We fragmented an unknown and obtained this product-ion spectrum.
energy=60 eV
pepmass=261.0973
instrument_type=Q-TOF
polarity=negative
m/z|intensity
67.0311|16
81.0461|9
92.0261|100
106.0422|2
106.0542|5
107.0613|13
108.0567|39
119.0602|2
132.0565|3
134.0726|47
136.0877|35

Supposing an [M-H]- ion, M works out to 261.0973 + 1.0073 = 262.1046 Da.
Entry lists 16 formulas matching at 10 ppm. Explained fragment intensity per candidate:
C10H13F3N4O +1.6 ppm, 100%
C13H12F2N4 +6.0 ppm, 100%
C10H16F2N4S -6.9 ppm, 100%
C12H14N4O3 -7.7 ppm, 100%
NOTE: C10H13F3N4O and C13H12F2N4 tie on coverage -> reporting C10H13F3N4O (+1.6 ppm, RDBE 5)
Key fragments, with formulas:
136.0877 C7H10N3-, loss of C3H2F3NO
134.0726 C7H8N3-, loss of C3H4F3NO
108.0567 C5H6N3-, loss of C5H6F3NO
107.0613 C6H7N2-, loss of C4H5F3N2O
106.0542 C6H6N2-, loss of C4H6F3N2O
81.0461 C4H5N2-, loss of C6H7F3N2O
Cleaved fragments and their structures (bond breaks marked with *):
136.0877 *N1CCCC1c1ccn[nH]1
134.0726 *N1CCCC1c1ccn[nH]1
107.0613 *CCC(*)c1ccn[nH]1
106.0542 *CCC(*)c1ccn[nH]1
Answer: C10H13F3N4O, O=C(NCC(F)(F)F)N1CCCC1c1ccn[nH]1
